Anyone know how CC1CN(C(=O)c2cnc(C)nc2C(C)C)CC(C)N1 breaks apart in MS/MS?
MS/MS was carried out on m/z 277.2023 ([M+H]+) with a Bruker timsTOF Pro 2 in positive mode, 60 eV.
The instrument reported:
65.0386;46 <C5H5+>, 67.0543;100 <C5H7+>, 77.0388;40, 80.0496;47 <C5H6N+>
81.0573;40 <C5H7N+>, 83.0606;15 <C4H7N2+>, 94.0655;97 <C6H8N+>, 96.0813;24 <C6H10N+>
121.0754;17 <C7H9N2+>, 122.0615;19 <C7H8NO+>, 189.1031;17 <C11H13N2O+>, 191.1194;23 <C11H15N2O+>
